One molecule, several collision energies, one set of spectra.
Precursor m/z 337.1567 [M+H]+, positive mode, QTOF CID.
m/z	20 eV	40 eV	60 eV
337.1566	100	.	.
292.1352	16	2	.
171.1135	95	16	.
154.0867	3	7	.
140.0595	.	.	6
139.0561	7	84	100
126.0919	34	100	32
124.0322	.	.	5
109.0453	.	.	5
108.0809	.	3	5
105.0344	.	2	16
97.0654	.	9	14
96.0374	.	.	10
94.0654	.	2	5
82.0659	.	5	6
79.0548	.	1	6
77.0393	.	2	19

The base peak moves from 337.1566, C17H22FN2O4+, at the lowest energy to 139.0561, C8H8FO+, at the highest.
Annotated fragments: 292.1352 C16H19FNO3+; 171.1135 C8H15N2O2+; 139.0561 C8H8FO+; 126.0919 C7H12NO+; 97.0654 C6H9O+; 96.0374 C6H5F+
Provide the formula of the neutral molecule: C17H21FN2O4
Structure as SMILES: COc1ccc(CC(=O)N2CC3COCCC3(C(N)=O)C2)cc1F
